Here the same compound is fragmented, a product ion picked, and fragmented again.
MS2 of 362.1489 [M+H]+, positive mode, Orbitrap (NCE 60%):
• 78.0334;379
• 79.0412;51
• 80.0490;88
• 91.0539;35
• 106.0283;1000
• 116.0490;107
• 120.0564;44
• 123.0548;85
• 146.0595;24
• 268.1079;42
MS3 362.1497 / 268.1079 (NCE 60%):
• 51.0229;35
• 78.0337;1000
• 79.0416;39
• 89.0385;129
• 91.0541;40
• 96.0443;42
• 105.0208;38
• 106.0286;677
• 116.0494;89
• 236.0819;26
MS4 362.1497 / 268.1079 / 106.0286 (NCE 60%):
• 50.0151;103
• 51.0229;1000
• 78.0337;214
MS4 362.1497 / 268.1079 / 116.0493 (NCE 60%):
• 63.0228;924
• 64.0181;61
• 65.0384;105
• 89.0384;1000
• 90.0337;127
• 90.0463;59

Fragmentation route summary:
C21H20N3O3+, minus C6H6O gives C15H14N3O2+, minus C9H10N2O gives C6H4NO+
C21H20N3O3+, minus C6H6O gives C15H14N3O2+, minus C7H8N2O2 gives C8H6N+
{"formula": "C21H19N3O3", "smiles": "COc1ccc(C=NNC(=O)c2cccnc2)cc1COc1ccccc1"}
